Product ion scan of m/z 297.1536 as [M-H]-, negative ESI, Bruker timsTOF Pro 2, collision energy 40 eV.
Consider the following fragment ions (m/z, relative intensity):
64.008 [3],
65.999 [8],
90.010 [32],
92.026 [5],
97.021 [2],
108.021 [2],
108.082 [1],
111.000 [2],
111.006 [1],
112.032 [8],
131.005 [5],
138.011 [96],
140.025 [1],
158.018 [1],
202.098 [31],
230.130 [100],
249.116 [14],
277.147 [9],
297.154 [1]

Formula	C14H20F2N4O
Smiles	CC1CCN(C(=O)Nc2cnn(C(F)F)c2)CC12CCC2
